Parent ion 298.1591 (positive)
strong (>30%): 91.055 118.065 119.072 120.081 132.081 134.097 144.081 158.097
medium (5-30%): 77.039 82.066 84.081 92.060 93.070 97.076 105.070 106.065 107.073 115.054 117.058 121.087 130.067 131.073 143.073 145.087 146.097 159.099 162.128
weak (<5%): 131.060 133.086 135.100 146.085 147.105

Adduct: [M+H]+
Formula: C14H23N3O2S
Fragments: 144.081 C10H10N+, 134.097 C9H12N+, 118.065 C8H8N+
Smiles: CCC1CN(C)c2ccccc2CN1CCS(N)(=O)=O
Name: 2-(3-ethyl-1-methyl-2,3,4,5-tetrahydro-1H-1,4-benzodiazepin-4-yl)ethane-1-sulfonamide
Instrument: Bruker timsTOF Pro 2
Collision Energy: 60 eV
Ccs: 164.3
